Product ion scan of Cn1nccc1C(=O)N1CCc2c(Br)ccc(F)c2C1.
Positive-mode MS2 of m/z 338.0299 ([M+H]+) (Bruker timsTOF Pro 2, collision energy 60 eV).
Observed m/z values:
STRONG [> 30 %]: 133.0452; 134.0531; 148.0561; 150.0480; 177.0589
MEDIUM [5–30 %]: 109.0402; 122.0532; 132.0382; 159.0481; 176.0511
WEAK [≤ 5 %]: 81.0450; 83.0601; 96.0364; 121.0452; 158.0406
CCS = 170.2
